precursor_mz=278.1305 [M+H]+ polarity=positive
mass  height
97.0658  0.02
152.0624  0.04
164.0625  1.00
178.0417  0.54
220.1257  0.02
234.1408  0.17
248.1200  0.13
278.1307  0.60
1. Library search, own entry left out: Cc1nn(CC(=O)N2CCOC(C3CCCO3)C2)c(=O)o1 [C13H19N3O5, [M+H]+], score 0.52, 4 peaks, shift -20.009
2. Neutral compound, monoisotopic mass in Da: 277.1227
3. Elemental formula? C14H16FN3O2
4. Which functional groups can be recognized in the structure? amide, benzene ring, imidazole, aryl fluoride
5. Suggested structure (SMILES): CC(C)C1(C(=O)Nc2nc3ccc(F)cc3[nH]2)COC1
6. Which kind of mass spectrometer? Bruker timsTOF Pro 2
7. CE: 20 eV
8. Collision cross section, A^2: 168.1
